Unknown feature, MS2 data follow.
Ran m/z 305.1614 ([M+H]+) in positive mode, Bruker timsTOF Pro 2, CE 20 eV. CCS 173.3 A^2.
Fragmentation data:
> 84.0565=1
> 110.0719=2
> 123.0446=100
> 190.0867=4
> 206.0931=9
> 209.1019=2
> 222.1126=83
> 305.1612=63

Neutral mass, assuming [M+H]+: 305.1614 - 1.0073 = 304.1541 Da.
How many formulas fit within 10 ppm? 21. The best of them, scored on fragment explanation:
C10H23F3N4OS -1.1 ppm, 98%
C15H20N4O3 +1.9 ppm, 100%
C10H21ClN8O +4.7 ppm, 100%
C9H21N8O2P +5.3 ppm, 100%
C13H19F3N4O +10.0 ppm, 98%
Candidate C15H20N4O3 preferred (+1.9 ppm, RDBE 8); candidates such as C10H21ClN8O achieve the same coverage only with more heteroatom kinds.
Given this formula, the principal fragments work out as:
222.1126 C12H16NO3+, loss of C3H5N3
190.0867 C11H12NO2+, loss of C4H9N3O
123.0446 C7H7O2+, loss of C8H14N4O
Final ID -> c1c(C)oc(C(=O)N2CC(OC)CC2c2nncn2C)c1C | C15H20N4O3
